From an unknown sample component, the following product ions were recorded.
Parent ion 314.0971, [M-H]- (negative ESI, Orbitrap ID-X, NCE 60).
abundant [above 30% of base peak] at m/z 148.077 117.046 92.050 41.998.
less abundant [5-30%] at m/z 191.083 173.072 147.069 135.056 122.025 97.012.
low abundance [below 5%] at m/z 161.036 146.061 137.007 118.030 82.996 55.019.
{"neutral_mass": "315.1041", "precursor_ion": "C16H16N3O2S-", "fragments": "191.083 C10H11N2O2-, 173.072 C10H9N2O-, 148.077 C9H10NO-, 147.069 C9H9NO-, 135.056 C7H7N2O-, 117.046 C7H5N2-, 92.050 C6H6N-, 41.998 CNO-", "diagnostic_ions": "41.998 = cyanate", "formula": "C16H17N3O2S", "rdbe": "10", "groups": "amide, benzene ring, thiophene", "smiles": "c1(C(=O)NN=Cc2sccc2C)ccc(NC(=O)CC)cc1"}
